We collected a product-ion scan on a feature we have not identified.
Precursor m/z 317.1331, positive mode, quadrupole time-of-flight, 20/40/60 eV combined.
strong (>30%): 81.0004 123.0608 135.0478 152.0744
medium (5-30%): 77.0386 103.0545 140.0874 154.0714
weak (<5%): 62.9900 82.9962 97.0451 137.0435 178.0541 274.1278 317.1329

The [M+H]+ assignment implies a neutral mass of 317.1331 - 1.0073 = 316.1258 Da.
Of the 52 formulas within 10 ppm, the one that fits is C14H21FN2O3S (+0.4 ppm, RDBE 5).
Assign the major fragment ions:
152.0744 C5H14NO2S+, loss of C9H8FNO
140.0874 C8H11FN+, loss of C6H11NO3S
135.0478 C5H11O2S+, loss of C9H11FN2O
123.0608 C8H8F+, loss of C6H14N2O3S
103.0545 C8H7+, loss of C6H15FN2O3S
81.0004 CH5O2S+, loss of C13H17FN2O
77.0386 C6H5+, loss of C8H17FN2O3S; phenyl
62.9900 CH3OS+, loss of C13H19FN2O2
Here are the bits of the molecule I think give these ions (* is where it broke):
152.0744 *NC(C)CCS(C)(=O)=O
140.0874 *NCc1ccc(C)c(F)c1
135.0478 *C(C)CCS(C)(=O)=O
123.0608 *Cc1ccc(C)c(F)c1
Identified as Cc1ccc(CNC(=O)NC(C)CCS(C)(=O)=O)cc1F (molecular formula C14H21FN2O3S).
Why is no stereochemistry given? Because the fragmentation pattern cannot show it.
